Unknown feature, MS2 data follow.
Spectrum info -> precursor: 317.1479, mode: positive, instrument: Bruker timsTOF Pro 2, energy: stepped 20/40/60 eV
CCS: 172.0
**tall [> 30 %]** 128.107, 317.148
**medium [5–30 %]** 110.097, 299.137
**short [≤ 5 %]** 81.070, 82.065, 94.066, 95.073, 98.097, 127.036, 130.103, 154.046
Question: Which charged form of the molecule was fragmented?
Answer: [M+H]+
Question: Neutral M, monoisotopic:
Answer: 316.1399
Question: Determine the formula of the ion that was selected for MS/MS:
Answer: C15H20F3N2O2+
Question: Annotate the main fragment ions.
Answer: 299.137 C15H18F3N2O+, 128.107 C7H14NO+, 110.097 C7H12N+, 98.097 C6H12N+, 82.065 C5H8N+
Question: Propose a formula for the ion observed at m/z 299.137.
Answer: C15H18F3N2O+
Question: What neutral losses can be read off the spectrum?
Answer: H2O (water) to 299.137
Question: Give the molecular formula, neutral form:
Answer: C15H19F3N2O2
Question: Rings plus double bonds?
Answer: 6
Question: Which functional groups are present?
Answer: amide, alcohol, tertiary amine, benzene ring, pyrrolidine, trifluoromethyl
Question: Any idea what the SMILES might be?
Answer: CC1(C)CN(CC(=O)Nc2ccccc2C(F)(F)F)CC1O
